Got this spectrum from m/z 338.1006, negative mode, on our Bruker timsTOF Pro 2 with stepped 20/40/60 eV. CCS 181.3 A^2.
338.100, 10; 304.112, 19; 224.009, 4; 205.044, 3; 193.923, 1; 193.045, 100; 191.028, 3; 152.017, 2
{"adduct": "[M-H]-", "formula": "C15H21N3O2S2", "fragments": "224.009 C9H8N2OS2-, 193.045 C9H9N2OS-, 191.028 C9H7N2OS-", "groups": "amide, thioether, thiophene, pyrimidine", "smiles": "Cc1sc2nc(CSCC(=O)NC(C)(C)C)[nH]c(=O)c2c1C", "name": "N-tert-butyl-2-[({5,6-dimethyl-4-oxo-3H,4H-thieno[2,3-d]pyrimidin-2-yl}methyl)sulfanyl]acetamide"}
